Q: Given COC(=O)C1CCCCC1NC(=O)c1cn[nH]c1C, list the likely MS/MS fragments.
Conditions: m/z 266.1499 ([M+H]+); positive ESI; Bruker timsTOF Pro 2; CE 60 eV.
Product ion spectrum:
109.0402  100.0 (C5H5N2O+), 81.0702  44.3 (C6H9+), 79.0544  31.0 (C6H7+), 68.0135  16.2 (C3H2NO+), 82.0290  11.4 (C4H4NO+), 77.0385  9.2 (C6H5+), 83.0604  6.9 (C4H7N2+), 82.0653  6.3 (C5H8N+)
CCS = 170.5
